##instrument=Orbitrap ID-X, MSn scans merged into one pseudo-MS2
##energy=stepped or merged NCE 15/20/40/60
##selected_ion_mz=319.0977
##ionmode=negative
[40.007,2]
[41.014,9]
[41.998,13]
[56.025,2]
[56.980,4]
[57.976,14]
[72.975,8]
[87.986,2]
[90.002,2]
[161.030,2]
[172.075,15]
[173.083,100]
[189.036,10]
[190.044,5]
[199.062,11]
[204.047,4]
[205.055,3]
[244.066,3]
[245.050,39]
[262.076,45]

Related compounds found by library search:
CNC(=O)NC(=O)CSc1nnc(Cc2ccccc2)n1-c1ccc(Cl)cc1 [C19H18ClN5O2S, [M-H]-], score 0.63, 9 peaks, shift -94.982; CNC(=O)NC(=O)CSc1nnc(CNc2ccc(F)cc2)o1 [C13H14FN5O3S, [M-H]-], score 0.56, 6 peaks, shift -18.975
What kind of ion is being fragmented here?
[M-H]-
Which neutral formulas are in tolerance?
C13H16N6O2S (-1.8 ppm), C13H22ClN2O3P (-2.1 ppm), C8H16F4N6OS (+2.3 ppm), C14H22Cl2N2O2 (-2.7 ppm), C21H12N4 (-3.8 ppm); 33 CHNOPSFCl formulas within 5 ppm
From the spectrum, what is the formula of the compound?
C13H16N6O2S
Best-matching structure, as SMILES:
CNC(=O)NC(=O)CSc1nnc(-c2ccc(C)cc2)n1N
